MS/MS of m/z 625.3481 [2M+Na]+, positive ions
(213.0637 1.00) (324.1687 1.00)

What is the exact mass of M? 301.1790
Determine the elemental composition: C17H23N3O2
Key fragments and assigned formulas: 324.1687 C17H23N3NaO2+, 213.0637 C10H10N2NaO2+
Any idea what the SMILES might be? C=CC1CCN(C(=O)NCc2cccc(NC(C)=O)c2)CC1
Which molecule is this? N-[(3-acetamidophenyl)methyl]-4-ethenylpiperidine-1-carboxamide
Instrument: Bruker timsTOF Pro 2
Energy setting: 60 eV
CCS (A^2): 243.6
